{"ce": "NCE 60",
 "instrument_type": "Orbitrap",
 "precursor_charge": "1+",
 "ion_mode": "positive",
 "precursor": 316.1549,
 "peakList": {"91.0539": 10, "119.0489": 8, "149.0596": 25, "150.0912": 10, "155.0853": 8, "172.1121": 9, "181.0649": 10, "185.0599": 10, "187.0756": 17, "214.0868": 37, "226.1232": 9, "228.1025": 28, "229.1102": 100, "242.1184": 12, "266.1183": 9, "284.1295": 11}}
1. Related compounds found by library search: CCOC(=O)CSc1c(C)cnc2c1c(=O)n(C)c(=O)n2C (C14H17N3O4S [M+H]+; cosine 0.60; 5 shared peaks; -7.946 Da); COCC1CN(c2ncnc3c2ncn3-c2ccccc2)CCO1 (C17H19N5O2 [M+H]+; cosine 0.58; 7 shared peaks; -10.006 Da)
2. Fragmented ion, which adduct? [M+H]+
3. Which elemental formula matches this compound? C18H21NO4
4. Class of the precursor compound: Cephalotaxus alkaloids
5. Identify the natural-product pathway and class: Alkaloids > Tyrosine alkaloids > Cephalotaxus alkaloids
6. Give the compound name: Cephalotaxine
7. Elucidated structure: COC1=CC23CCCN2CCc2cc4c(cc2C3C1O)OCO4
8. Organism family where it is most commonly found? Taxaceae
